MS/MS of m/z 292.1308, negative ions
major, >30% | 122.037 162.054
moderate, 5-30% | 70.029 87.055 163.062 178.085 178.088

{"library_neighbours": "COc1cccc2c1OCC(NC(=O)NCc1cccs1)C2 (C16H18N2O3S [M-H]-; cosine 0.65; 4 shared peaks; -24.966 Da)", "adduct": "[M-H]-", "neutral_mass": "293.1376", "formula": "C14H19N3O4", "fragments": "178.088 C10H12NO2-; 162.054 C9H8NO2-; 122.037 C5H4N3O-", "name": "3-{[(8-methoxy-3,4-dihydro-2H-1-benzopyran-3-yl)carbamoyl]amino}propanamide", "smiles": "COc1cccc2c1OCC(NC(=O)NCCC(N)=O)C2", "instrument": "Bruker timsTOF Pro 2", "collision_energy": "40 eV", "ccs": "165.0"}
